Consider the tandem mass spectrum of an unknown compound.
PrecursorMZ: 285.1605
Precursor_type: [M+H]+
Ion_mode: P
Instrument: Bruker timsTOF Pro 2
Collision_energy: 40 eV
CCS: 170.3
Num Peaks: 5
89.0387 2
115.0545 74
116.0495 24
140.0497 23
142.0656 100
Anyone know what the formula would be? C17H20N2O2. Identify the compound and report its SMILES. C1COCC(C)CN1C(=O)C1(c2ccc(C#N)cc2)CC1.
